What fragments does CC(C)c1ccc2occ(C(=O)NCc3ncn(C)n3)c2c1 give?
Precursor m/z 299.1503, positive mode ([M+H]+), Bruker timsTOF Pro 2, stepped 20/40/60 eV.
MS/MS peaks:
+++ (>30%): m/z 144.057, 187.076
++ (5-30%): m/z 96.056, 115.055, 116.062, 281.140, 299.151
+ (<5%): m/z 91.055, 172.052
CCS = 176.9
